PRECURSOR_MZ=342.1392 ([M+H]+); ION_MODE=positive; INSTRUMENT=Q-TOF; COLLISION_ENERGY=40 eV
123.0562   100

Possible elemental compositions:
C15H24N3O2PS (-2.2 ppm), C17H19N5OS (+2.6 ppm), C13H27NO5S2 (-3.3 ppm), C14H17F2N5O3 (+5.8 ppm); 55 CHNOPSFCl formulas within 10 ppm
Elemental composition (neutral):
C17H19N5OS
Inferred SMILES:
Cc1cc(C(=O)N2CCN(c3nc4ccccc4s3)CC2)n(C)n1
